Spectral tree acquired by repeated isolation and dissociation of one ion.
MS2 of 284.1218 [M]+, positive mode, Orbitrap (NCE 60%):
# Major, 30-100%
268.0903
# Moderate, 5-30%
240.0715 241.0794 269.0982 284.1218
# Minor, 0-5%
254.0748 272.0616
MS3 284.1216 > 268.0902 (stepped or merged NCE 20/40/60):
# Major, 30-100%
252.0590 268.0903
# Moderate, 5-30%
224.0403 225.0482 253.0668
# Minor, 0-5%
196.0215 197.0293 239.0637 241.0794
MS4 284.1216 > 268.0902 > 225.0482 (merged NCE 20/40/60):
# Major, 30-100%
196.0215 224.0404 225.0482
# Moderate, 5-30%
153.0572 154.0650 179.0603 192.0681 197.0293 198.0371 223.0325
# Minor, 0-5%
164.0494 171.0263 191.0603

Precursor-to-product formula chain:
C16H18N3S+ -(CH4)-> C15H14N3S+ -(C2H5N)-> C13H9N2S+
- Formula: C16H18N3S+
- Annotated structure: CN(C)c1ccc2nc3ccc(=[N+](C)C)cc-3sc2c1
- Putative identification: 3-N,3-N,7-N,7-N-tetramethylphenothiazin-5-ium-3,7-diamine
